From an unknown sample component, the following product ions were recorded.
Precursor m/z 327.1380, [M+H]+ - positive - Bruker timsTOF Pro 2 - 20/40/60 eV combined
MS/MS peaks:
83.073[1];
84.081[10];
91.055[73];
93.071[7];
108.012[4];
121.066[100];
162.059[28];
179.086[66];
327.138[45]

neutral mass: 326.1300
precursor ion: C15H23N2O4S+
formula: C15H22N2O4S
rdbe: 6
groups: amide, methoxy, sulfonamide, benzene ring, piperidine
smiles: COc1ccccc1CC(=O)NC1CCN(S(C)(=O)=O)CC1
